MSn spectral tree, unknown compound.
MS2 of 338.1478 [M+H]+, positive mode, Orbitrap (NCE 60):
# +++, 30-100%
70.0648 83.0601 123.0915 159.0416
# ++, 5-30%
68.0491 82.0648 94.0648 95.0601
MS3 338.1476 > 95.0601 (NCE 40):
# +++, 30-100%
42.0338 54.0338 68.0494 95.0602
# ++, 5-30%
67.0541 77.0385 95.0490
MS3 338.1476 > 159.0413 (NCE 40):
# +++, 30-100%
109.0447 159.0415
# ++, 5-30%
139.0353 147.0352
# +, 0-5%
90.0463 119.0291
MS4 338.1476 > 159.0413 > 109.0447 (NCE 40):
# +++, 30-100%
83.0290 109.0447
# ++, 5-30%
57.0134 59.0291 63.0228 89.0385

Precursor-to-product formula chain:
C17H19F3N3O+ -(C12H12F3NO)-> C5H7N2+
C17H19F3N3O+ -(C9H13N3O)-> C8H6F3+ -(CF2)-> C7H6F+
Question: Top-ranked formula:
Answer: C17H18F3N3O
Question: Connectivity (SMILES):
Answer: Cc1nccn1CC1CN(C(=O)Cc2cccc(C(F)(F)F)c2)C1
